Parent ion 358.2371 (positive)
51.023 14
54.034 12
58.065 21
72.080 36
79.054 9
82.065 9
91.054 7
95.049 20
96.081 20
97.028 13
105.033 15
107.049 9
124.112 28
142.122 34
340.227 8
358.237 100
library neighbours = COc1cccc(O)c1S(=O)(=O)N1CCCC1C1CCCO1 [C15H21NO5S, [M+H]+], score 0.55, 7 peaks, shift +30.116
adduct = [M+H]+
neutral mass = 357.2304
candidate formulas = C17H32ClN5O (+0.8 ppm), C22H31NO3 (-1.6 ppm), C17H31F4NO2 (+2.0 ppm), C14H33ClFN5O2 (-2.4 ppm), C15H28FN7O2 (+2.7 ppm); 12 CHNOPSFCl formulas within 5 ppm
formula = C22H31NO3
fragments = 142.122 C8H16NO+, 124.112 C8H14N+, 105.033 C7H5O+, 96.081 C6H10N+, 95.049 C6H7O+, 72.080 C4H10N+, 58.065 C3H8N+, 51.023 C4H3+
rdbe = 8
class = Benzenoids > Benzene and substituted derivatives
smiles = CCN(CC)CC#CCOC(=O)C(O)(c1ccccc1)C1CCCCC1
name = oxybutynin
instrument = Orbitrap ID-X, MSn scans merged into one pseudo-MS2
collision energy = NCE 20/30/40/60 merged
